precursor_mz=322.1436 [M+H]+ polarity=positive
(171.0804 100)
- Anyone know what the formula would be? C20H19NO3
- Assigned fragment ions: 171.0804 C12H11O+
- Structure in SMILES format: COc1ccc2ccccc2c1CNCc1ccc(C(=O)O)cc1
- Instrument: Orbitrap ID-X
- Collision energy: 15% (normalized)
